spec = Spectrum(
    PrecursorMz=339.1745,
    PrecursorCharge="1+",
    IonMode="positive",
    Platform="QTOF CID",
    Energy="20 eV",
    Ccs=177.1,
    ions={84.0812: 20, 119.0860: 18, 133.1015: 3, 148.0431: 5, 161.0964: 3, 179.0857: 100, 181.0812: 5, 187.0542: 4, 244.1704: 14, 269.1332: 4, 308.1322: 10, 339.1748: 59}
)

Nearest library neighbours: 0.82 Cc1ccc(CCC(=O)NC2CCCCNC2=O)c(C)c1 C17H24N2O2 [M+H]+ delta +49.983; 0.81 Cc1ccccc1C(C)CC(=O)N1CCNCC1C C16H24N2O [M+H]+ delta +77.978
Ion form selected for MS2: [M+H]+
Formula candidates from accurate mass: C17H26N2O3S (+2.4 ppm), C22H23FO2 (-2.9 ppm), C17H26F4S (-5.7 ppm); 43 CHNOPSFCl formulas within 10 ppm
Formula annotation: C17H26N2O3S
Characteristic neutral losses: CH5N (methylamine) to 308.1322
Deduced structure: N1(C(=O)CCc2ccc(C)cc2C)CCCC(S(=O)(=O)NC)C1
